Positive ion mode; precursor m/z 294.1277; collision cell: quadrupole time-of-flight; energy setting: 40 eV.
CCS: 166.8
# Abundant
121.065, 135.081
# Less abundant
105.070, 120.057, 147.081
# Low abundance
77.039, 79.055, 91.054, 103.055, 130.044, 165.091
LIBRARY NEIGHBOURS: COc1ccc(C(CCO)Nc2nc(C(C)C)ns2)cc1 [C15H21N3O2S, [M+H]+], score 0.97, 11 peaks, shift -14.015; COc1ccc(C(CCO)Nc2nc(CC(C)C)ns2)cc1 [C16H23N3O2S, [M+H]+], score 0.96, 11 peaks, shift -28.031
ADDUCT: [M+H]+
FORMULA: C14H19N3O2S
FRAGMENTS: 135.081 C9H11O+; 121.065 C8H9O+; 105.070 C8H9+
DIAGNOSTIC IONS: 91.054 = benzyl/tropylium; 77.039 = phenyl
GROUPS: alcohol; methoxy; benzene ring
SMILES: CCc1nsc(NC(CCO)c2ccc(OC)cc2)n1
